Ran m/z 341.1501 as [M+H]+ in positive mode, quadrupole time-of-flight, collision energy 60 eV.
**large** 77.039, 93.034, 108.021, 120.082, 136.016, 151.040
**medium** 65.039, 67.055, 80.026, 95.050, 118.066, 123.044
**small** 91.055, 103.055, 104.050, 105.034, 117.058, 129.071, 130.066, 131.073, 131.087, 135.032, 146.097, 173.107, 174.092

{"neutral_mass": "340.1423", "formula": "C19H20N2O4", "precursor_ion": "C19H21N2O4+", "diagnostic_ions": "77.039 = phenyl", "rdbe": "11", "smiles": "COc1cccc(C(=O)NC2CC(C)N(c3ccccc3)C2=O)c1O"}
